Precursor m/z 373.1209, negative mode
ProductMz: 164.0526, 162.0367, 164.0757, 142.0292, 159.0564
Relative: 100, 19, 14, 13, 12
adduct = [M-H]-
formula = C19H19FN2O5
smiles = Cc1oc(CNC(=O)CCN2C(=O)CCc3cc(F)ccc32)cc1C(=O)O
name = 5-{[3-(6-fluoro-2-oxo-1,2,3,4-tetrahydroquinolin-1-yl)propanamido]methyl}-2-methylfuran-3-carboxylic acid
instrument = Bruker timsTOF Pro 2
collision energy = 60 eV
ccs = 199.9
